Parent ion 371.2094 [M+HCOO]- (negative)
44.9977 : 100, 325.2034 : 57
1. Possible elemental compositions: C11H28ClFN8 (+0.8 ppm), C19H26N4O (+1.6 ppm), C9H24F2N10O (+2.9 ppm), C17H31N2O2P (-3.4 ppm), C18H31ClN2O (-4.0 ppm); 10 CHNOPSFCl formulas within 5 ppm
2. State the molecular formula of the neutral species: C19H26N4O
3. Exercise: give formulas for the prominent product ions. 325.2034 C19H25N4O-
4. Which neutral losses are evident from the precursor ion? CH2O2 (formic acid from the adduct) to 325.2034
5. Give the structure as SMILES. Cc1cccc(C)c1NC(=O)c1cnn(CCN2CCCCC2)c1
6. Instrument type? Orbitrap ID-X
7. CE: NCE 15
